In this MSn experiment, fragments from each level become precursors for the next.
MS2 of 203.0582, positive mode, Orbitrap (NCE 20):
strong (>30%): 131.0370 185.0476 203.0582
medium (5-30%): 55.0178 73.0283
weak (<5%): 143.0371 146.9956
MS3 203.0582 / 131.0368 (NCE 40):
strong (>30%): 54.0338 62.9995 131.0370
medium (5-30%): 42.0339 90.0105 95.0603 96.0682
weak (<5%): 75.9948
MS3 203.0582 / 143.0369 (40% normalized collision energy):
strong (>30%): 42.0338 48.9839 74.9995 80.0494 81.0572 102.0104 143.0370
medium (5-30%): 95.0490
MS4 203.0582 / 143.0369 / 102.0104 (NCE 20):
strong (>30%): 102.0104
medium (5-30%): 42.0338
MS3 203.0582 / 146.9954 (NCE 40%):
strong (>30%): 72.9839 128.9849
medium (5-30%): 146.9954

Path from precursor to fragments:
C8H12ClN2O2+, minus C3H4O2 gives C5H8ClN2+
C8H12ClN2O2+, minus C2H4O2 gives C6H8ClN2+, minus C2H3N gives C4H5ClN+
C8H12ClN2O2+, minus C4H8 gives C4H4ClN2O2+
{"adduct": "[M+H]+", "formula": "C8H11ClN2O2", "smiles": "OC(=O)CCn1nc(C)c(Cl)c1C"}
